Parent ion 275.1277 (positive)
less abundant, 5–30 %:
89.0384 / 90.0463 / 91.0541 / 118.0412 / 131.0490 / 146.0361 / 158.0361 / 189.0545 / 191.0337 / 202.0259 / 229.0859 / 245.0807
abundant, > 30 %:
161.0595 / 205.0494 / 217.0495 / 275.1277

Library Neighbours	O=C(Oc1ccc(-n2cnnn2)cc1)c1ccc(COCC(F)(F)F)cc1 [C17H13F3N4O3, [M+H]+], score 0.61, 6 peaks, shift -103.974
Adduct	[M+H]+
Neutral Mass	274.1205
Formula	C16H18O4
Class	Phenylpropanoids and polyketides > Coumarins and derivatives
Np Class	Shikimates and Phenylpropanoids > Coumarins
Smiles	COc1cc2oc(=O)ccc2c(OC)c1CC=C(C)C
Name	Toddaculin
Instrument	Orbitrap ID-X, MSn scans merged into one pseudo-MS2
Collision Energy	merged NCE 20/40/45/60
